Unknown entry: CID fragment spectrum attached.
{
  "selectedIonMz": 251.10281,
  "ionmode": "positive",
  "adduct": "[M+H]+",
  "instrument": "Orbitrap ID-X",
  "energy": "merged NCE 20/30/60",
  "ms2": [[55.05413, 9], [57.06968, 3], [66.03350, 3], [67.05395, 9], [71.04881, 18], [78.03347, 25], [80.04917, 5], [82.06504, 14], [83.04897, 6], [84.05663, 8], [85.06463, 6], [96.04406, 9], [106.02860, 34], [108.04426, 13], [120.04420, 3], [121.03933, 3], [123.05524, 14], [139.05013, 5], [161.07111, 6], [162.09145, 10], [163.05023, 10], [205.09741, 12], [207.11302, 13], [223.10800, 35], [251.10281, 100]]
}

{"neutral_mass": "250.0954", "precursor_ion": "C12H15N2O4+", "neutral_losses": "CO (carbon monoxide) to 223.10800", "formula": "C12H14N2O4", "groups": "carboxylic acid, amide, pyridine", "smiles": "O=C(NCC1CCCO1)c1ccnc(C(=O)O)c1"}
